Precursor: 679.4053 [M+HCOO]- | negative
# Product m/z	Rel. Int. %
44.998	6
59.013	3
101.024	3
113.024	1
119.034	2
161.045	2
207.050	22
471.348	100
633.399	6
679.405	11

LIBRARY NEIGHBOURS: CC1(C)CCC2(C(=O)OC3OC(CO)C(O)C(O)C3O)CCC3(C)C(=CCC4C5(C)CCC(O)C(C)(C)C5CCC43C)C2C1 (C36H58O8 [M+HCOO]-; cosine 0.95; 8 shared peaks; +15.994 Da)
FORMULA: C36H58O9
FRAGMENTS: 471.348 C30H47O4-, 207.050 C7H11O7-, 44.998 CHO2-
SMILES: CC1(C)CCC2(C(=O)OC3OC(CO)C(O)C(O)C3O)CCC3(C)C(=CCC4C5(C)CCC(O)C(C)(CO)C5CCC43C)C2C1
INSTRUMENT: Orbitrap ID-X
COLLISION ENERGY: stepped or merged NCE 20/30/60
